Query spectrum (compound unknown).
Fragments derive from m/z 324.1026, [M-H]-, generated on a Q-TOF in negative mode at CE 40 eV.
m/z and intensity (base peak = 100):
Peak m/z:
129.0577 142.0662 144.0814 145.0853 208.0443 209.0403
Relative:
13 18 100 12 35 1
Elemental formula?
C14H19N3O4S
Which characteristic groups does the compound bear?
amide; alcohol; sulfonamide; benzene ring; indole
Canonical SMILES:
CNC(=O)C(CO)NS(=O)(=O)c1c(C)n(C)c2ccccc12
